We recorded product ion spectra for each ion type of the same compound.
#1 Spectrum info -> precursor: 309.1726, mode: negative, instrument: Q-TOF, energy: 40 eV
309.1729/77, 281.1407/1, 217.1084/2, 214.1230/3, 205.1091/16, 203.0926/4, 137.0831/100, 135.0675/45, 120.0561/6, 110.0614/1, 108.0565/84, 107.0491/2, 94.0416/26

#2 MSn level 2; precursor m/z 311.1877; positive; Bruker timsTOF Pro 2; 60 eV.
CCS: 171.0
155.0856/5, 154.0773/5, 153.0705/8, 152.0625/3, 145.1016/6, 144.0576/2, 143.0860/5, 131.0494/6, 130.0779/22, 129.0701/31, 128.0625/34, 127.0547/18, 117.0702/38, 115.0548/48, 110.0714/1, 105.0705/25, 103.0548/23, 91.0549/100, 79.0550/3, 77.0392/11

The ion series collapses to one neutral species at 310.1799 from 309.1726 as [M-H]-, 310.1804 from 311.1877 as [M+H]+.
Formula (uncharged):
C18H22N4O
What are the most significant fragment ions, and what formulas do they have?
from the [M-H]- precursor, 205.1091 C10H13N4O-, 137.0831 C6H9N4-, 135.0675 C6H7N4-, 108.0565 C5H6N3-, 94.0416 C4H4N3-
Propose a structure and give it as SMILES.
O=C(N1CCC(c2nnc[nH]2)C1)C1(CCc2ccccc2)CC1
